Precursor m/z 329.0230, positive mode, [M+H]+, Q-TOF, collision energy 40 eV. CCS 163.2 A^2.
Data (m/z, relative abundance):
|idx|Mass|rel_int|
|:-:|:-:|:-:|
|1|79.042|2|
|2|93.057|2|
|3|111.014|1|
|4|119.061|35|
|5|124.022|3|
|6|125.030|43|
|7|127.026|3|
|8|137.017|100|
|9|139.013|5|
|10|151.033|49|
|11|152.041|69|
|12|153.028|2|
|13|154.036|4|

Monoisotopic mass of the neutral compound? 328.0152
Can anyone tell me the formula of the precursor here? C13H11F2N2O2S2+
Fragment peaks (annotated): 152.041 C7H8N2S+, 151.033 C7H7N2S+, 137.017 C6H5N2S+, 125.030 C6H7NS+, 119.061 C7H7N2+
m/z 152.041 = C7H8N2S+
What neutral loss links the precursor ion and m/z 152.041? C6H3F2O2S
Give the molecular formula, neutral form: C13H10F2N2O2S2
What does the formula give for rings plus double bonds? 9
Contained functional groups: sulfonamide; thioether; benzene ring; pyridine; aryl fluoride
Structure, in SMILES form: O=S(=O)(c1cc(F)ccc1F)N1CCSc2ccncc21
